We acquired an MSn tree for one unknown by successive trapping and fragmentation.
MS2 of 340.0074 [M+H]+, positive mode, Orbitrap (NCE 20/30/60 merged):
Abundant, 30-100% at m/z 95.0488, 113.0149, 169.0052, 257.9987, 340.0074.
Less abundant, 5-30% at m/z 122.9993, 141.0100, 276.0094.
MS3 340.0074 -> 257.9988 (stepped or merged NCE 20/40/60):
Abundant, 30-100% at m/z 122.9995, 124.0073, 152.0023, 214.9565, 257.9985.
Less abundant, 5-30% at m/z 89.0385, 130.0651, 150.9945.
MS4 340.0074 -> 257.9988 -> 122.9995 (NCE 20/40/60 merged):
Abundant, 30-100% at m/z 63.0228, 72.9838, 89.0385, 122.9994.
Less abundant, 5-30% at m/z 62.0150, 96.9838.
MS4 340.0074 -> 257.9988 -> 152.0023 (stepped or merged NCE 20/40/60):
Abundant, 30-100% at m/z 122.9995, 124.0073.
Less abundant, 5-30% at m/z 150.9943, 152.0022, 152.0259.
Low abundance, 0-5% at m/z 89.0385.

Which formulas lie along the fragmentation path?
C11H15ClNO5S2+ -(CH6O2S)-> C10H9ClNO3S+ -(C3H5NO3S)-> C7H4Cl+
C11H15ClNO5S2+ -(CH6O2S)-> C10H9ClNO3S+ -(C2H4NO2S)-> C8H5ClO+
Which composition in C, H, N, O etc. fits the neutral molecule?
C11H14ClNO5S2
Proposed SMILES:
Cc1c(C(=O)O)cc(Cl)cc1S(=O)(=O)NCC[S+](C)[O-]
